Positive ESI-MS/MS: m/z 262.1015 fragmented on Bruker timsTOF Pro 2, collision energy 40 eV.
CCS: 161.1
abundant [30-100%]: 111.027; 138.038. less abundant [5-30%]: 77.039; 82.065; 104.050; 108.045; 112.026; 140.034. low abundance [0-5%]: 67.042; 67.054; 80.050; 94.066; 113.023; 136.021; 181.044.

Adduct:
[M+H]+
What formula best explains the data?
C13H15N3OS
Give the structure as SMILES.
Cc1c[nH]cc1C(=O)NC1CCc2ncsc2C1
